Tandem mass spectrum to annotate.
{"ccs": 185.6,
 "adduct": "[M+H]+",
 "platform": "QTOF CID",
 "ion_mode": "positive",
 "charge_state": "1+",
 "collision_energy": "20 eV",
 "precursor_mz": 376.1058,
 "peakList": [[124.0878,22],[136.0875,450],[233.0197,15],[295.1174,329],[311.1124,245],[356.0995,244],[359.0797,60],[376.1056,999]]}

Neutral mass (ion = [M+H]+): 376.1058 - 1.0073 = 375.0985 Da.
formula_candidates=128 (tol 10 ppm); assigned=C14H16F3N5O2S; error=+2.2 ppm; rdbe=8
Identify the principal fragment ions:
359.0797 C14H14F3N4O2S+, loss of ammonia (H3N)
356.0995 C14H16F2N5O2S+, loss of hydrogen fluoride (FH)
295.1174 C14H14F3N4+, loss of H3NO2S
Fragment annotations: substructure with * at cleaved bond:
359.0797 *S(=O)(=O)c1ccc(NCc2nnc(C)n2C2CC2)c(C(F)(F)F)c1
295.1174 *c1ccc(NCc2nnc(C)n2C2CC2)c(C(F)(F)F)c1
We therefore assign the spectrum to Cc1nnc(CNc2ccc(S(N)(=O)=O)cc2C(F)(F)F)n1C1CC1, a compound of formula C14H16F3N5O2S.
